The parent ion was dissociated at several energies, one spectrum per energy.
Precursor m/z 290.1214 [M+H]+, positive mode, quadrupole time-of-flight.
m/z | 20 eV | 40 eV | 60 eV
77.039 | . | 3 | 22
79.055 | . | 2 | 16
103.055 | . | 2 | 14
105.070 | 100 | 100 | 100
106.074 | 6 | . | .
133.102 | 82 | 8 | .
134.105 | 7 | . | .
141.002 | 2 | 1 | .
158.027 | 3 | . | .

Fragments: 133.102 C10H13+, 105.070 C8H9+, 103.055 C8H7+, 79.055 C6H7+, 77.039 C6H5+
Formula: C16H19NO2S
Smiles: Cc1ccccc1CC(C)NS(=O)(=O)c1ccccc1
